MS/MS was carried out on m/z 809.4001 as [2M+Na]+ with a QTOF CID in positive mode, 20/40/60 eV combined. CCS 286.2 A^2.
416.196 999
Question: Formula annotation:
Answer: C23H27N3O3
Question: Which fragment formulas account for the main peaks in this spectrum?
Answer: 416.196 C23H27N3NaO3+
